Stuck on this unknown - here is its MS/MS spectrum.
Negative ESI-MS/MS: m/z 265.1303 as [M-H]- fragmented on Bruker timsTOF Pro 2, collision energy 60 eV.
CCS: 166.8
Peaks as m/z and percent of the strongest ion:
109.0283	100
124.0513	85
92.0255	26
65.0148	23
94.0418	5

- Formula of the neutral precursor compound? C12H18N4O3
- What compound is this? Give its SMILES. C1(CNC(=O)Nc2ccnc(OC)n2)CCOCC1
